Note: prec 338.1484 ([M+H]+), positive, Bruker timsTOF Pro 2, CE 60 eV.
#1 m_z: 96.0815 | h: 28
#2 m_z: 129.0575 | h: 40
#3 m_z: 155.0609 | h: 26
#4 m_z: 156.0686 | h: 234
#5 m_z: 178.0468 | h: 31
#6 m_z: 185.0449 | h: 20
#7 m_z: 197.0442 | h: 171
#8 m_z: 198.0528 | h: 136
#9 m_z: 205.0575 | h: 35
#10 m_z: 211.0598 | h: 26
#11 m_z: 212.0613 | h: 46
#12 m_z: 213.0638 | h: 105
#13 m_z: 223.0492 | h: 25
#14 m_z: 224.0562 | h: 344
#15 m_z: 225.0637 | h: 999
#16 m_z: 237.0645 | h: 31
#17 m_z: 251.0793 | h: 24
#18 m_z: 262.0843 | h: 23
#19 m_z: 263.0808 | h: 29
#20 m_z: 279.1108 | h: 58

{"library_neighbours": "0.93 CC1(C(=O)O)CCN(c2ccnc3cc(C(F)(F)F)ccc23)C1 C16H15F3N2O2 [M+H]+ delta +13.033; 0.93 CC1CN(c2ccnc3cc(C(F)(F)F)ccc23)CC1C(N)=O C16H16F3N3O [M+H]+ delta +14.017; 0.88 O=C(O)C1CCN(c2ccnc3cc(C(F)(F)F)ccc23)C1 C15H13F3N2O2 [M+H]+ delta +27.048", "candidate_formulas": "C14H20ClN7O (-2.0 ppm), C16H23ClF3NO (-2.7 ppm), C17H18F3N3O (+2.7 ppm), C8H22ClF2N7O3 (-8.7 ppm); 50 CHNOPSFCl formulas within 10 ppm", "formula": "C17H18F3N3O", "precursor_ion": "C17H19F3N3O+", "fragments": "225.0637 C11H8F3N2+; 224.0562 C11H7F3N2+; 198.0528 C10H7F3N+; 197.0442 C10H6F3N+; 156.0686 C10H8N2+", "groups": "amide, benzene ring, pyridine, pyrrolidine, trifluoromethyl", "smiles": "C(=O)(NC)C1(C)CCN(c2ccnc3cc(C(F)(F)F)ccc23)C1", "name": "N,3-dimethyl-1-[7-(trifluoromethyl)quinolin-4-yl]pyrrolidine-3-carboxamide"}
